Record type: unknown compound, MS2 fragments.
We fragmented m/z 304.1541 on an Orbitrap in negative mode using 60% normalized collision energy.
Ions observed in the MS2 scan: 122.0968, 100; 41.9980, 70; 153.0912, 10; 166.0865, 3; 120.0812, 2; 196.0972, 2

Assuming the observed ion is [M-H]-, M is 304.1541 + 1.0073 = 305.1614 Da.
We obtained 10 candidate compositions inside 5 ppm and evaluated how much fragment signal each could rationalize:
C10H20FN7O3 +0.7 ppm, 100%
C11H24N5O3P -1.0 ppm, 100%
C12H24ClN5O2 -1.6 ppm, 100%
C17H23NO4 -4.4 ppm, 100%
Candidate C17H23NO4 preferred (-4.4 ppm, RDBE 7); candidates such as C10H20FN7O3 achieve the same coverage only with more heteroatom kinds.
Given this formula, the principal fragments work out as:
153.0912 C9H13O2-, loss of C8H9NO2
122.0968 C8H12N-, loss of C9H10O4
41.9980 CNO-, loss of C16H22O3; cyanate
Annotated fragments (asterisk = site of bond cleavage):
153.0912 *C(CC1CCCCC1)C(=O)O
122.0968 *NC(*)CC1CCCCC1
The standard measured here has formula C17H23NO4 and structure c1cccc(COC(=O)NC(CC2CCCCC2)C(=O)O)c1.
